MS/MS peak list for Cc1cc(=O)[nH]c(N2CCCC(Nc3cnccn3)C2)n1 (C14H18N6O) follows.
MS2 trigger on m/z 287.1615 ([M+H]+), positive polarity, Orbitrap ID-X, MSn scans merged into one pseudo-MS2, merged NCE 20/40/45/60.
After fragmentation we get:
intense, over 30%: 84.0808 [C5H10N+] 109.0397 [C5H5N2O+] 138.0663 [C6H8N3O+] 192.1133 [C10H14N3O+] 287.1619 [C14H19N6O+] | moderate, 5 to 30%: 84.0445 162.1027 [C9H12N3+] 164.0820 [C8H10N3O+]
